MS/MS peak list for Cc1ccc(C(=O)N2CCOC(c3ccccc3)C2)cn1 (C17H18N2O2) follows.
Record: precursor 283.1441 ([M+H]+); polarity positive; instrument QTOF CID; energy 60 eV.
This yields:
94.0656	100	C6H8N+
93.0580	68	C6H7N+
122.0605	61	C7H8NO+
92.0500	38	C6H6N+
78.0344	14	C5H4N+
77.0394	13	C6H5+
91.0552	10	C7H7+
117.0578	8	C8H7N+
106.0655	6	C7H8N+
118.0657	6	C8H8N+
103.0548	4	C8H7+
79.0549	4	C6H7+
105.0704	4	C8H9+
116.0502	4	C8H6N+
134.0602	4	C8H8NO+
119.0604	3	C7H7N2+
